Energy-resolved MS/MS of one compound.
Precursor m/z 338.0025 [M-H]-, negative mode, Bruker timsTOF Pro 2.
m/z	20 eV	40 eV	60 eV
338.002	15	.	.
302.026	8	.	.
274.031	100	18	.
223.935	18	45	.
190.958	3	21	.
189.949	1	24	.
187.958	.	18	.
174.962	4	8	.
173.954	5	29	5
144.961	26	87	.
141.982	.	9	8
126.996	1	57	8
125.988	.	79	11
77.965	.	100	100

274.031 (C11H13ClNO3S-) dominates at low energy and 77.965 (NO2S-) at high energy.
1. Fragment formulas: 274.031 C11H13ClNO3S-, 223.935 C6H4Cl2NO2S-, 187.958 C6H3ClNO2S-, 144.961 C6H3Cl2-, 77.965 NO2S-
2. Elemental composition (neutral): C12H15Cl2NO4S
3. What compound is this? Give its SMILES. S(=O)(=O)(NC(CC(C)C)C(=O)O)c1c(Cl)cccc1Cl
4. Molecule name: 2-(2,6-dichlorobenzenesulfonamido)-4-methylpentanoic acid
